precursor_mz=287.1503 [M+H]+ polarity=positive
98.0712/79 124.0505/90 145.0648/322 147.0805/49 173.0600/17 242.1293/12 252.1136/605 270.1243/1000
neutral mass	286.1430
candidate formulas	C15H18N4O2 (+0.2 ppm), C10H21F3N4S (-3.1 ppm), C14H22O6 (+4.8 ppm); 12 CHNOPSFCl formulas within 5 ppm
formula	C15H18N4O2
smiles	COc1cccc2c1CCC2(N)C(=O)Nc1ccn(C)n1
instrument	Orbitrap ID-X
collision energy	NCE 20%
